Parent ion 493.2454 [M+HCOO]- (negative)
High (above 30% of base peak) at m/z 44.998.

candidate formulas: C26H32N4O3 (-0.5 ppm), C20H37ClF4N2O2 (-1.7 ppm), C19H32N10OS (-2.1 ppm); 56 CHNOPSFCl formulas within 5 ppm
formula: C26H32N4O3
rdbe: 13
smiles: NC(=O)CN1CCCN(C(=O)C2CCC(=O)N(Cc3ccccc3)C2c2ccccc2)CC1
instrument: Orbitrap ID-X
collision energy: NCE 60%
